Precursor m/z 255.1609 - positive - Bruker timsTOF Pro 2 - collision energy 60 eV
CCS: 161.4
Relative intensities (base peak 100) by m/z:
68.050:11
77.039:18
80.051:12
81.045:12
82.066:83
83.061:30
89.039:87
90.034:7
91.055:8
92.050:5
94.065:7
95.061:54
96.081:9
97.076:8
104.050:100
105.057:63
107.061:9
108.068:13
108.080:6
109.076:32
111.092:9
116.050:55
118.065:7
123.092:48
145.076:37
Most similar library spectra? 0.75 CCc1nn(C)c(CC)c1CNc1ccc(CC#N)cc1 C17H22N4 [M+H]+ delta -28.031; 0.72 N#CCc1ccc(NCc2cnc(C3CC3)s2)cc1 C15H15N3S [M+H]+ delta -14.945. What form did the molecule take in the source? [M+H]+. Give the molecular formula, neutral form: C15H18N4. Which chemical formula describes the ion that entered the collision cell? C15H19N4+. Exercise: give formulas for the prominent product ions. 116.050 C8H6N+, 105.057 C7H7N+, 104.050 C7H6N+, 95.061 C5H7N2+, 89.039 C7H5+. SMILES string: CCc1nn(C)cc1CNc1ccc(CC#N)cc1.
